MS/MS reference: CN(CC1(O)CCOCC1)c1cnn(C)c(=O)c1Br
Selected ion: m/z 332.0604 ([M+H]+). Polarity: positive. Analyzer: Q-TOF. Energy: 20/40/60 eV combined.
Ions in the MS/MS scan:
97.0653 6
110.0480 5
136.0507 4
138.0663 5
152.0823 7
174.9632 3
190.0979 4
191.0959 3
204.1135 3
215.9776 9
217.9928 31
229.9928 3
234.1240 10
314.0501 9
332.0610 100
